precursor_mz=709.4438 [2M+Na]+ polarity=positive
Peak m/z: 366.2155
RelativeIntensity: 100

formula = C20H29N3O2
precursor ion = C40H58N6NaO4+
fragments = 366.2155 C20H29N3NaO2+
instrument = Bruker timsTOF Pro 2
collision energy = stepped 20/40/60 eV
ccs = 266.4
